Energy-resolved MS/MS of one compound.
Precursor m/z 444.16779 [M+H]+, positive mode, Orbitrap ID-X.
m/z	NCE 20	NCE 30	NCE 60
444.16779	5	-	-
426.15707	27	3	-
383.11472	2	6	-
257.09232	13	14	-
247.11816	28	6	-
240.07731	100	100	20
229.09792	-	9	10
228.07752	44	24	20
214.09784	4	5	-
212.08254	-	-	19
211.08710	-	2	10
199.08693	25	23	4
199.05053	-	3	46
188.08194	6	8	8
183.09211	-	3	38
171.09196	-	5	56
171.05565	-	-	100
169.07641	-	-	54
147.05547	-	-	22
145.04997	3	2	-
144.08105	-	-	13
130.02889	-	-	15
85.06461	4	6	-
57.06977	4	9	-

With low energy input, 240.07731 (C13H10N3O2+) is the prominent product ion; with high energy input, 171.05565 (C10H7N2O+) is.
Which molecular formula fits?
C24H21N5O4
NPClassifier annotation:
Alkaloids / Anthranilic acid alkaloids
Structural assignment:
C12NC(C)C(=O)N1c1ccccc1C21CC2C(=O)N(C)C(O1)c1nc3ccccc3c(=O)n12
Name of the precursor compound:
Cottoquinazoline F
